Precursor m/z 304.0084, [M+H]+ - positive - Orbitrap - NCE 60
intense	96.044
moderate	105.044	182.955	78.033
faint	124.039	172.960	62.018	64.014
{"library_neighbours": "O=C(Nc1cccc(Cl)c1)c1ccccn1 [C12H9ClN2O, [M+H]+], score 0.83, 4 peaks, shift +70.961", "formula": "C13H10BrN3O", "precursor_ion": "C13H11BrN3O+", "fragments": "105.044 C6H5N2+; 78.033 C5H4N+", "rdbe": "10", "smiles": "O=C(NN=Cc1cccc(Br)c1)c1ccccn1"}
